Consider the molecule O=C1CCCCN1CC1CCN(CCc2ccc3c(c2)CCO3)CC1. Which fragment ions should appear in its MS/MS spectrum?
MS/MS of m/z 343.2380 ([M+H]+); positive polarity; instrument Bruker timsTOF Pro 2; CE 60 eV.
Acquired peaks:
major, above 30% of base peak: m/z 91.0545 [C7H7+] 119.0859 [C9H11+] 147.0808 [C10H11O+]
moderate, 5-30%: m/z 107.0493 [C7H7O+] 117.0703 [C9H9+] 127.0543 [C10H7+] 128.0625 [C10H8+] 132.0573 [C9H8O+]
Ion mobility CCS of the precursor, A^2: 183.0
